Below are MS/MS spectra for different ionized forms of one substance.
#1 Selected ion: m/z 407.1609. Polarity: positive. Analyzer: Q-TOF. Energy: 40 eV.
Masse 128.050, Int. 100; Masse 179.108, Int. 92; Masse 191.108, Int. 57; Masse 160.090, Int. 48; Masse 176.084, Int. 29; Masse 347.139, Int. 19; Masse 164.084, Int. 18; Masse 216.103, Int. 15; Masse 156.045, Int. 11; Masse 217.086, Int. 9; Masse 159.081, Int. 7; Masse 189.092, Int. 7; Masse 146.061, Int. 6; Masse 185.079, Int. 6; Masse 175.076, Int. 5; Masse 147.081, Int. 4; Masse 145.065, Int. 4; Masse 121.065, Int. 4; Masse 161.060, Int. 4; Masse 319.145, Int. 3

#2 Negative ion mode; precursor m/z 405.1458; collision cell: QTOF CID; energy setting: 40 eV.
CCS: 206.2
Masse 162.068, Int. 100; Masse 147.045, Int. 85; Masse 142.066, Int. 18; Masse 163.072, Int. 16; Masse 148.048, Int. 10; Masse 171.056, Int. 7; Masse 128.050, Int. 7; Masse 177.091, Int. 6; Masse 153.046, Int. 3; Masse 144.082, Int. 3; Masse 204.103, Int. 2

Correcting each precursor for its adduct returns 406.1536 from 407.1609 as [M+H]+; 406.1531 from 405.1458 as [M-H]-.
{"formula": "C23H22N2O5", "fragments": "from the [M-H]- precursor, 171.056 C10H7N2O-, 162.068 C10H10O2-, 147.045 C9H7O2-, 142.066 C10H8N-, 128.050 C9H6N-", "smiles": "COc1cc2c(cc1OC)C(CC(=O)O)N(C(=O)c1ccc3ccccc3n1)CC2", "name": "2-[6,7-dimethoxy-2-(quinoline-2-carbonyl)-1,2,3,4-tetrahydroisoquinolin-1-yl]acetic acid"}
